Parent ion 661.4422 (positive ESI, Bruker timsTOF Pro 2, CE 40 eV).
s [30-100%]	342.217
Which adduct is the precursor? [2M+Na]+
So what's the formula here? C18H29N3O2
Unsaturation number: 6
